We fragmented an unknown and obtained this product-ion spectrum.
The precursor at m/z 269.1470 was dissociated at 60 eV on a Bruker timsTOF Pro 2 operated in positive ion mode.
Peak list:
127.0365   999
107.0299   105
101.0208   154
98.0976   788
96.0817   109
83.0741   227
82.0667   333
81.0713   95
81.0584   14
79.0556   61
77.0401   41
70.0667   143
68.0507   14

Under [M+H]+, neutral M equals 269.1470 - 1.0073 = 268.1397 Da.
formula_candidates=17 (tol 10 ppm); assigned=C14H18F2N2O; error=+3.7 ppm; rdbe=6
Annotated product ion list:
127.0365 C7H5F2+, loss of C7H14N2O
98.0976 C6H12N+, loss of C8H7F2NO
96.0817 C6H10N+, loss of C8H9F2NO
83.0741 C5H9N+, loss of C9H10F2NO
82.0667 C5H8N+, loss of C9H11F2NO
81.0713 C6H9+, loss of C8H10F2N2O
70.0667 C4H8N+, loss of C10H11F2NO
These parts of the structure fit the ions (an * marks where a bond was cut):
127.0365 *Cc1cccc(F)c1F
98.0976 *C1CCCNC1C
96.0817 *C1CCCNC1C
83.0741 *C1CCCNC1*
We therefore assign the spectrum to N(C(=O)Cc1cccc(F)c1F)C1CCCNC1C, a compound of formula C14H18F2N2O.
Any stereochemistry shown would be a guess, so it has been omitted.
